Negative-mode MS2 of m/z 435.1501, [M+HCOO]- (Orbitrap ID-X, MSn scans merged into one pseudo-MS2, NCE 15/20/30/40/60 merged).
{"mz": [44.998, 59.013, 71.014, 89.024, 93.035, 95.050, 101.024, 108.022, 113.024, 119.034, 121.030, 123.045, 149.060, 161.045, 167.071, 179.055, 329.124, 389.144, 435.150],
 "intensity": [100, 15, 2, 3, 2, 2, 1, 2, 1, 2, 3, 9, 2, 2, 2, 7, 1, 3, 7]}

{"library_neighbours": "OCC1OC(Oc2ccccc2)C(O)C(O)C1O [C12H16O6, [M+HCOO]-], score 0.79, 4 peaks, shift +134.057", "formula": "C17H26O10", "fragments": "179.055 C6H11O6-; 123.045 C7H7O2-; 121.030 C7H5O2-; 59.013 C2H3O2-; 44.998 CHO2-", "diagnostic_ions": "59.013 = acetate or sugar cross-ring ion", "class": "Lipids and lipid-like molecules / Prenol lipids", "np_class": "Terpenoids > Monoterpenoids > Iridoids monoterpenoids", "groups": "ester, alcohol, glycoside", "smiles": "CC(=O)OC1(C)CCC2(O)C=COC(OC3OC(CO)C(O)C(O)C3O)C21", "name": "reptoside", "main_genus": "Ajuga"}
